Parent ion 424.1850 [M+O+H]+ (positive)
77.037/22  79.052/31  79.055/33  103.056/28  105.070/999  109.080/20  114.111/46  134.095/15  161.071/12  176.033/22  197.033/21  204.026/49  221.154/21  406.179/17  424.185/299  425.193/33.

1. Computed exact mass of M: 407.1821
2. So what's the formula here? C21H24F3N3O2
3. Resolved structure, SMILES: N1(Cc2ccc(C)cc2)CCCN(C(=O)Cn2cccc(C(F)(F)F)c2=O)CC1
4. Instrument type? Bruker timsTOF Pro 2
5. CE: 20/40/60 eV combined
6. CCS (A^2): 191.7
